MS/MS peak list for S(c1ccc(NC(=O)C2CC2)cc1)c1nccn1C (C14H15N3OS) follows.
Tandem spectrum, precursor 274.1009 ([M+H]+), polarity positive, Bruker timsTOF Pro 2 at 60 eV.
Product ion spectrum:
69.0460:0.03 (C3H5N2+)
71.9918:1.00
77.0399:0.03 (C6H5+)
80.0507:0.05
81.0463:0.06 (C4H5N2+)
86.0066:0.04
92.0505:0.06 (C6H6N+)
93.0584:0.89 (C6H7N+)
113.0176:0.19 (C4H5N2S+)
114.0253:0.13 (C4H6N2S+)
115.0547:0.02
117.0581:0.03 (C8H7N+)
124.0223:0.12 (C6H6NS+)
131.0618:0.02
132.0826:0.03
145.0761:0.02
160.0767:0.02 (C10H10NO+)
171.0793:0.02
172.0875:0.03
204.0584:0.03 (C10H10N3S+)
CCS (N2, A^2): 168.3
